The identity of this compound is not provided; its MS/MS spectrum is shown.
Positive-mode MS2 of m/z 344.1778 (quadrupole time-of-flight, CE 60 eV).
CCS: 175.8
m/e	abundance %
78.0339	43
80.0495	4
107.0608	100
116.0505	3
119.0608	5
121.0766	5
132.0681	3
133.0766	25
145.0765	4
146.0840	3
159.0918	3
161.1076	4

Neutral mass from [M+H]+: 344.1778 - 1.0073 = 343.1705 Da.
Taking C19H22FN3O2 from the 44 candidates at 10 ppm (+2.7 ppm error, RDBE 10).
My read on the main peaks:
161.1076 C10H13N2+, loss of C9H10FNO2
133.0766 C8H9N2+, loss of C11H14FNO2
121.0766 C7H9N2+, loss of C12H14FNO2
119.0608 C7H7N2+, loss of C12H16FNO2
107.0608 C6H7N2+, loss of C13H16FNO2
80.0495 C5H6N+, loss of C14H17FN2O2
78.0339 C5H4N+, loss of C14H19FN2O2
Fragment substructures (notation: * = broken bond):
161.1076 *C1CCN(c2ccccn2)CC1
80.0495 *c1ccccn1
78.0339 *c1ccccn1
The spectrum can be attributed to 2-(2-fluorophenoxy)-N-methyl-N-[1-(pyridin-2-yl)piperidin-4-yl]acetamide, C19H22FN3O2, CN(C(=O)COc1ccccc1F)C1CCN(c2ccccn2)CC1.
